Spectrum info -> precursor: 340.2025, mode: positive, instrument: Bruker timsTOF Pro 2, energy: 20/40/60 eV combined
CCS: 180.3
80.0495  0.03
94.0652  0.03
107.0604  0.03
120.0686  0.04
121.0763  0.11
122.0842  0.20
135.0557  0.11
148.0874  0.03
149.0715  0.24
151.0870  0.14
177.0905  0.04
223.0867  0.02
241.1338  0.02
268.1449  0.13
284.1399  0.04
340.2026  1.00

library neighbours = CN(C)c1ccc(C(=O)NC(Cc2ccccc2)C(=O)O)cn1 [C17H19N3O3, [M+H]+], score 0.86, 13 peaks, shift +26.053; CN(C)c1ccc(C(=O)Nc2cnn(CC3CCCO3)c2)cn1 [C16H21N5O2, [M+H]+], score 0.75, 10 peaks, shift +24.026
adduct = [M+H]+
formula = C20H25N3O2
smiles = CN(C)c1ccc(C(=O)N2CC(c3ccccc3)OCC2(C)C)cn1
